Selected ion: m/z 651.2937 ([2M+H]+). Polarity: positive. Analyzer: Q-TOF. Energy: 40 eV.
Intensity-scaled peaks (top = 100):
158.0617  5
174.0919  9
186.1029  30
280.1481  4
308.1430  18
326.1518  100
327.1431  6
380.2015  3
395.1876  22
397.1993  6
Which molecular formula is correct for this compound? C18H19N3O3. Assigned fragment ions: 326.1518 C18H20N3O3+, 186.1029 C11H12N3+, 174.0919 C11H12NO+. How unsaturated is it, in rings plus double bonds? 11. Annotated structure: Cc1nccc(-c2cccc(NC(=O)C3CCC(C(=O)O)C3)c2)n1.
